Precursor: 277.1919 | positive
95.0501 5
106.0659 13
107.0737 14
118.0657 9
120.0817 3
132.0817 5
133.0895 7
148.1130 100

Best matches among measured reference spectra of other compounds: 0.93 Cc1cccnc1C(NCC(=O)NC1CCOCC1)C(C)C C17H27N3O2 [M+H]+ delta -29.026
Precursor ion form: [M+H]+
Best-fit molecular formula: C16H24N2O2
Label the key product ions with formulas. 148.1130 C10H14N+, 133.0895 C9H11N+, 107.0737 C7H9N+, 106.0659 C7H8N+, 95.0501 C6H7O+
Connectivity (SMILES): Cc1cccnc1C(NC(=O)C1CC(C)(O)C1)C(C)C
Name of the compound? 3-hydroxy-3-methyl-N-[2-methyl-1-(3-methylpyridin-2-yl)propyl]cyclobutane-1-carboxamide
Which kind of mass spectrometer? Bruker timsTOF Pro 2
Which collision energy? 40 eV
CCS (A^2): 165.7
